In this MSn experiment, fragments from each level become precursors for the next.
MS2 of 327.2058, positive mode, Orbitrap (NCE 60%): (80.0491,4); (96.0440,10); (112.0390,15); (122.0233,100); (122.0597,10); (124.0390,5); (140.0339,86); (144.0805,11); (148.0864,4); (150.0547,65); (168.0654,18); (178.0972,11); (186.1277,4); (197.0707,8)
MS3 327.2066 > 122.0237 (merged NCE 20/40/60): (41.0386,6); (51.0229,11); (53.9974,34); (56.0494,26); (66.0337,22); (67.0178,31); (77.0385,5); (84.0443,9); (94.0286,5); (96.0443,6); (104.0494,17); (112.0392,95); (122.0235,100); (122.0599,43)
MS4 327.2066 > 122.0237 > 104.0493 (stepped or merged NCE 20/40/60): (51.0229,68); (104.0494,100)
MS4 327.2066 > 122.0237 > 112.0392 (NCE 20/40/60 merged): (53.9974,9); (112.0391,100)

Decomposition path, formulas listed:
C20H27N2O2+ -(C14H23N)-> C6H4NO2+
ADDUCT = [M+H]+
FORMULA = C20H26N2O2
SMILES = CCOc1ncccc1C(=O)Nc1c(C(C)C)cccc1C(C)C
NAME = N-(2,6-diisopropylphenyl)-2-ethoxynicotinamide
